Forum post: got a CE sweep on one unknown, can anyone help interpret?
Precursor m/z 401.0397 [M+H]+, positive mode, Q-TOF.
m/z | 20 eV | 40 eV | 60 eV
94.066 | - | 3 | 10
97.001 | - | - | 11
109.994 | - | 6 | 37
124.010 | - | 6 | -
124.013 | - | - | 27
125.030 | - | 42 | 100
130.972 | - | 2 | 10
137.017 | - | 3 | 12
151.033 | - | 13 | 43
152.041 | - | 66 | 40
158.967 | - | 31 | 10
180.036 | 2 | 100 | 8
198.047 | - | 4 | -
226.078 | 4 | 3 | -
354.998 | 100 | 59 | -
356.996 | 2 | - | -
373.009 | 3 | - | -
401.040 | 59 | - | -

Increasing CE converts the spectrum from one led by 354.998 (C14H12ClN2O3S2+) to one led by 125.030 (C6H7NS+).
Candidate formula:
C16H17ClN2O4S2
Translate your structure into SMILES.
CCOC(=O)c1nc2c(s1)N(S(=O)(=O)c1cccc(Cl)c1)CCCC2
